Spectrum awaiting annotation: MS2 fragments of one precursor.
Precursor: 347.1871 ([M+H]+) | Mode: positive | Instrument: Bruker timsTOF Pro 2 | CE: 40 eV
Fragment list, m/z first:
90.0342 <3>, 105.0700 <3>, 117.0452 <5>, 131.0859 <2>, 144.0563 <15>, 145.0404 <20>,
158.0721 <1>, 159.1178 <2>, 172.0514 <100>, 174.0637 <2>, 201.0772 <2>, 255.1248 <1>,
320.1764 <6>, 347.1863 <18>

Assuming [M+H]+, subtracting the adduct gives 347.1871 - 1.0073 = 346.1798 Da for the neutral.
Only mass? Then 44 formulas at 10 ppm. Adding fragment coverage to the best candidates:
C21H22N4O +1.3 ppm, 99%
C18H23FN4O2 -2.0 ppm, 99%
C19H27N2O2P -3.4 ppm, 97%
Rather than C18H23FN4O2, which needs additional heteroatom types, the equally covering C21H22N4O is selected (+1.3 ppm, RDBE 13).
Peak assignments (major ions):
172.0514 C9H6N3O+, loss of C12H17N
144.0563 C8H6N3+, loss of C13H17NO
105.0700 C8H9+, loss of C13H14N4O
Give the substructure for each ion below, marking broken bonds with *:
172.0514 *C(=O)c1cccc(-n2cncn2)c1
144.0563 *c1cccc(-n2cncn2)c1
105.0700 *C(*)c1ccccc1C
This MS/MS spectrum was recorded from Cc1ccccc1C1CCN(C(=O)c2cccc(-n3cncn3)c2)CC1, which has the formula C21H22N4O.
